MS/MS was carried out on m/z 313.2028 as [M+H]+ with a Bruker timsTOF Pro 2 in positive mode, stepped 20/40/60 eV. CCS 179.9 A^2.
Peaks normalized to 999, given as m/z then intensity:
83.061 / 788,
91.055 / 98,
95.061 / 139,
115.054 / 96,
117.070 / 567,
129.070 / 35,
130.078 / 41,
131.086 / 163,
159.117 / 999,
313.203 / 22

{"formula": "C18H24N4O", "smiles": "Cc1n[nH]cc1CNC(=O)NC(C)c1ccc2c(c1)CCCC2"}
